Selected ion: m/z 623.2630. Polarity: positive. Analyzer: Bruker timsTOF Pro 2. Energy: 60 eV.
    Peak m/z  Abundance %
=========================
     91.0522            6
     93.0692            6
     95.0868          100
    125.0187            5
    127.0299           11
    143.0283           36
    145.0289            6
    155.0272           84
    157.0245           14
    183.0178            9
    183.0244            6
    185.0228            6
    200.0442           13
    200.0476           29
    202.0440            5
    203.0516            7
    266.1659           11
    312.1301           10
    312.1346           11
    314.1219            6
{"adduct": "[2M+H]+", "formula": "C16H22ClNO3", "fragments": "200.0476 C9H11ClNO2+, 155.0272 C8H8ClO+, 95.0868 C7H11+", "name": "2-(3-chloro-2-methylphenoxy)-N-[(1s,4s)-4-(hydroxymethyl)cyclohexyl]acetamide", "smiles": "Cc1c(Cl)cccc1OCC(=O)NC1CCC(CO)CC1"}
